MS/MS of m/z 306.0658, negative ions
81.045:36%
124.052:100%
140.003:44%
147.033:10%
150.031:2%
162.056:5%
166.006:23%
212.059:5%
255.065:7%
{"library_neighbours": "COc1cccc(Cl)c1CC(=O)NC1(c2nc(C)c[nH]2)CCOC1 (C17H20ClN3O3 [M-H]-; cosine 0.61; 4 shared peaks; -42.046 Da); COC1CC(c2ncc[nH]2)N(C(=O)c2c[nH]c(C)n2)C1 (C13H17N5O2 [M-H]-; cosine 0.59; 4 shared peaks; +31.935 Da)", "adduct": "[M-H]-", "candidate_formulas": "C13H6FN9 (+0.2 ppm), C8H18FNO8S (-2.1 ppm), C14H14ClN3O3 (+2.3 ppm); 60 CHNOPSFCl formulas within 10 ppm", "formula": "C14H14ClN3O3", "smiles": "COc1cccc(Cl)c1CC(=O)Nc1cc(C)[nH]c(=O)n1", "instrument": "Bruker timsTOF Pro 2", "collision_energy": "40 eV", "ccs": "171.8"}
